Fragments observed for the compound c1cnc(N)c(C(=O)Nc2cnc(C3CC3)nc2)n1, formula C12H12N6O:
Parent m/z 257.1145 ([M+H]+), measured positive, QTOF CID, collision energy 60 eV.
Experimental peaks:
134.0358 / 100
162.0671 / 56
106.0408 / 55
79.0302 / 36
108.0562 / 35
107.0611 / 31
107.0250 / 21
94.0406 / 17
81.0456 / 14
80.0501 / 13
109.0764 / 12
136.0870 / 10
134.0719 / 8
92.0500 / 7
122.0356 / 7
160.0508 / 6
95.0244 / 6
96.0568 / 6
119.0604 / 5
136.0510 / 4
CCS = 160.1
